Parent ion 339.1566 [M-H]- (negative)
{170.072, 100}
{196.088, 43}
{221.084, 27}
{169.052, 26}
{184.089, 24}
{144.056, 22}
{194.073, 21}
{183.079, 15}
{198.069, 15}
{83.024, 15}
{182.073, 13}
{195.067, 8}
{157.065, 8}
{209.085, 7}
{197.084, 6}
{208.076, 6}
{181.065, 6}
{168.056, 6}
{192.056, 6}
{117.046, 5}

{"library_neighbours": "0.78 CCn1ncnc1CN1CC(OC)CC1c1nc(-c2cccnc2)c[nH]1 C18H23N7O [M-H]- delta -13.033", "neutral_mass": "340.1648", "formula": "C17H20N6O2", "smiles": "COC1CC(c2nc(-c3cccnc3)c[nH]2)N(Cc2nonc2C)C1", "instrument": "Bruker timsTOF Pro 2", "collision_energy": "60 eV", "ccs": "181.3"}
